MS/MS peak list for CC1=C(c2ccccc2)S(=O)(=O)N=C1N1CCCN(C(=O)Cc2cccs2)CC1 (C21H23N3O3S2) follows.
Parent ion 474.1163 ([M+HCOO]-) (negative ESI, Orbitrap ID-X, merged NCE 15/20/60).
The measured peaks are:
ProductMz,intensity [%]
428.1102,20
366.1641,3
364.1483,33
304.1123,10
247.0542,4
240.1501,8
238.0689,4
128.0501,3
44.9977,100
